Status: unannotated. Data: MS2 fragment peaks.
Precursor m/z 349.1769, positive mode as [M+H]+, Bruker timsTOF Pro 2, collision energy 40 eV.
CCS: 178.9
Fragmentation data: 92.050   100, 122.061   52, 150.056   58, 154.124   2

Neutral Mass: 348.1685
Precursor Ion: C18H25N2O5+
Fragments: 150.056 C8H8NO2+, 122.061 C7H8NO+, 92.050 C6H6N+
Formula: C18H24N2O5
Rdbe: 8
Groups: carboxylic acid; amide; methoxy; pyridine; piperidine
Smiles: COc1cc(C)cnc1C(=O)N1CCC(C2CCC(C(=O)O)O2)CC1
